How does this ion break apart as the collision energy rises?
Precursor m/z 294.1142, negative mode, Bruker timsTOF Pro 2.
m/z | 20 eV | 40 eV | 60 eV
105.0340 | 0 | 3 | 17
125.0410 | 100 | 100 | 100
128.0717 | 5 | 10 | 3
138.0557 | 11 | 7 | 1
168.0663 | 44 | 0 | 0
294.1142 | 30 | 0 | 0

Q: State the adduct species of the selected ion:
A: [M-H]-
Q: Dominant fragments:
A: 168.0663 C8H10NO3-; 138.0557 C7H8NO2-; 125.0410 C7H6FO-; 105.0340 C7H5O-
Q: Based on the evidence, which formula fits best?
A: C15H18FNO4
Q: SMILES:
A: Cc1ccc(F)c(OCC(=O)NC2(C(=O)O)CCCC2)c1
Q: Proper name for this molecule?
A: 1-[2-(2-fluoro-5-methylphenoxy)acetamido]cyclopentane-1-carboxylic acid
